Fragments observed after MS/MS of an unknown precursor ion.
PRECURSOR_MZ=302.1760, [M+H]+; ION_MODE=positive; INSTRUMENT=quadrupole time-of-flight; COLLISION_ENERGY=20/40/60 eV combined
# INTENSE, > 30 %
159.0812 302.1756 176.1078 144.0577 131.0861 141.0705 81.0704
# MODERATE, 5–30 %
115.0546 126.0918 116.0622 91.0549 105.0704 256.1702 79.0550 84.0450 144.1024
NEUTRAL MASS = 301.1678
PRECURSOR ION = C18H24NO3+
FRAGMENTS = 176.1078 C11H14NO+; 159.0812 C11H11O+; 144.0577 C10H8O+; 141.0705 C11H9+; 131.0861 C10H11+; 126.0918 C7H12NO+; 115.0546 C9H7+; 81.0704 C6H9+
DIAGNOSTIC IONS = 91.0549 = benzyl/tropylium
FORMULA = C18H23NO3
RDBE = 8
GROUPS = carboxylic acid, amide, benzene ring
SMILES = Cc1ccccc1C1CC1C(=O)NC1CCC(C(=O)O)CC1
